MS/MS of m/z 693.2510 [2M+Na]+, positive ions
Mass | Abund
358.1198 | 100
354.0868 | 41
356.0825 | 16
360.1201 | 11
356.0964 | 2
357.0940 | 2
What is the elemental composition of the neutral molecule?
C16H21N3O3S
Which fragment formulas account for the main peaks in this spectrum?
358.1198 C16H21N3NaO3S+
Instrument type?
Bruker timsTOF Pro 2
Which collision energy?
20 eV
CCS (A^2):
255.3
